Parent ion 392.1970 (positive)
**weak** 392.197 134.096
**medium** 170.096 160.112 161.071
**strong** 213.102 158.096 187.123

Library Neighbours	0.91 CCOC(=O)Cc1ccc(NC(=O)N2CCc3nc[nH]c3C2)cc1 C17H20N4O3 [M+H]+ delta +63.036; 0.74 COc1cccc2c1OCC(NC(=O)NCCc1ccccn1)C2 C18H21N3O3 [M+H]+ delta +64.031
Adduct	[M+H]+
Candidate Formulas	C23H25N3O3 (+0.3 ppm), C13H31FN3O7P (+3.5 ppm), C10H30ClN9O3S (+4.2 ppm), C23H28ClF2N (+4.8 ppm); 39 CHNOPSFCl formulas within 5 ppm
Formula	C23H25N3O3
Fragments	213.102 C13H13N2O+, 187.123 C12H15N2+, 158.096 C11H12N+
Smiles	CCOC(=O)Cc1ccc(NC(=O)N2CCc3cn(C)c4cccc(c34)C2)cc1
Name	ETHYL 2-(4-{[(1-METHYL-1,3,4,6-TETRAHYDRO-5H-AZEPINO[5,4,3-CD]INDOL-5-YL)CARBONYL]AMINO}PHENYL)ACETATE
Instrument	Orbitrap ID-X
Collision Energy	NCE 30
